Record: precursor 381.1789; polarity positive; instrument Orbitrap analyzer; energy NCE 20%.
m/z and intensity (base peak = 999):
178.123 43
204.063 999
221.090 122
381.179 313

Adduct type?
[M+H]+
Exact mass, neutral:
380.1712
Q: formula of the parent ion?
C20H24F3N2O2+
Note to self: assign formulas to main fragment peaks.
221.090 C9H12F3N2O+, 204.063 C9H9F3NO+, 178.123 C11H16NO+
What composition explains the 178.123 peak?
C11H16NO+
If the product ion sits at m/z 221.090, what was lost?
C11H12O
Formula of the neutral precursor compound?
C20H23F3N2O2
Anyone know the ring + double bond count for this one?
9
Substructures:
amide, benzene ring, pyridine, trifluoromethyl
Structure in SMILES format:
c1cc(C(C)NC(=O)Cc2ccc(C(C)C)cc2)ncc1OCC(F)(F)F
